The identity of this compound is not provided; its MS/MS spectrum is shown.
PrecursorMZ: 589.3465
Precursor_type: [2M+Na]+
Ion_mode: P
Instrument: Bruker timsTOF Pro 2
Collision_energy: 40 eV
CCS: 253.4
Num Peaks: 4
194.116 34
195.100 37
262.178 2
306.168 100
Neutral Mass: 283.1784
Precursor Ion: C30H50N2NaO8+
Formula: C15H25NO4
Name: 2-cyclopropyl-2-{2-[(4-methylcyclohexyl)oxy]acetamido}propanoic acid
Smiles: CC1CCC(OCC(=O)NC(C)(C(=O)O)C2CC2)CC1
